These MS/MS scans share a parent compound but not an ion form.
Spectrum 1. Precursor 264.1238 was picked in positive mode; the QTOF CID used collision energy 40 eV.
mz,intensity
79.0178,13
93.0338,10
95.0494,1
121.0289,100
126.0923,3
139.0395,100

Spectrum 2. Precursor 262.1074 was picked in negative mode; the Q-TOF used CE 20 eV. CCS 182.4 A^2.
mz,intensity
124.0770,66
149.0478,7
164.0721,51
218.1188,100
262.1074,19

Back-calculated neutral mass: 263.1165 from 264.1238 as [M+H]+; 263.1147 from 262.1074 as [M-H]-.
Molecular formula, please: C14H17NO4. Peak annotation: from the [M-H]- precursor, 218.1188 C13H16NO2-, 164.0721 C9H10NO2-, 149.0478 C8H7NO2-, 124.0770 C7H10NO-. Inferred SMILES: Cc1oc(CN(C)C(=O)C2CC=CC2)cc1C(=O)O.
